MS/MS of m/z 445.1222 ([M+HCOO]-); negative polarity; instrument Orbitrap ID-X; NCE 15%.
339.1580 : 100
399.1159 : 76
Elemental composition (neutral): C24H20N2O2S
Count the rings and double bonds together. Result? 16
